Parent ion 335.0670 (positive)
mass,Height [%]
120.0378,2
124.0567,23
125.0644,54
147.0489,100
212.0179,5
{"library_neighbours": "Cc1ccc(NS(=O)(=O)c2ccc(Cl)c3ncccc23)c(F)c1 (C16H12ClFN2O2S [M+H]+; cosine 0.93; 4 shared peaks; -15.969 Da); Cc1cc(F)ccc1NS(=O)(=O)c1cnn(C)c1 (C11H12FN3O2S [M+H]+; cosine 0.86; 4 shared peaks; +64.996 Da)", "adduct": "[M+H]+", "formula": "C16H12F2N2O2S", "groups": "aniline nitrogen; sulfonamide; benzene ring; pyridine; aryl fluoride", "smiles": "Cc1ccc(NS(=O)(=O)c2cnc3ccc(F)cc3c2)c(F)c1", "instrument": "Bruker timsTOF Pro 2", "collision_energy": "40 eV", "ccs": "171.8"}
